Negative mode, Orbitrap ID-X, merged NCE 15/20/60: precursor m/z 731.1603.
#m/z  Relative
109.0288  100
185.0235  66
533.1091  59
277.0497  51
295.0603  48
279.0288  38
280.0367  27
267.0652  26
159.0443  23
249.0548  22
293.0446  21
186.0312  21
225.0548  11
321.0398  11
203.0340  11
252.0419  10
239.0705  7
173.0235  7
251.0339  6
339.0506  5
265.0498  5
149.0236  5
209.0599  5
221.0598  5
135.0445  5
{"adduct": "[M-H]-", "formula": "C37H32O16", "fragments": "533.1091 C28H21O11-; 185.0235 C11H5O3-; 109.0288 C6H5O2-", "class": "2-arylbenzofuran flavonoids", "smiles": "COC(=O)C(Cc1ccc(O)c(O)c1)OC(=O)C1c2c(C=CC(=O)OC(Cc3ccc(O)c(O)c3)C(=O)O)ccc(O)c2OC1c1ccc(O)c(O)c1", "name": "9''-Methyl salvianolate B"}
